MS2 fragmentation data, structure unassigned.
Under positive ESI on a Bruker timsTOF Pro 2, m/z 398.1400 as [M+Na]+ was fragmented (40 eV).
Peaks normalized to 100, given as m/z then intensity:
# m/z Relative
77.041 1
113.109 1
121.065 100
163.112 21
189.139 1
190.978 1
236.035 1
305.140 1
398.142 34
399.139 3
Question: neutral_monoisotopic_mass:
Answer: 375.1504
Question: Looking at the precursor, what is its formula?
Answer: C20H25NNaO4S+
Question: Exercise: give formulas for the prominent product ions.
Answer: 163.112 C11H15O+, 121.065 C8H9O+
Question: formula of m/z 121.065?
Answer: C8H9O+
Question: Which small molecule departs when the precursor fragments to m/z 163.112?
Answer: C9H10NNaO3S
Question: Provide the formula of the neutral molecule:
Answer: C20H25NO4S
Question: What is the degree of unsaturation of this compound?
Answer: 9
Question: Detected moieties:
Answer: amide; sulfone; benzene ring
Question: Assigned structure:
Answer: CCCOc1ccc(CNC(=O)c2ccccc2S(=O)(=O)CC)c(C)c1
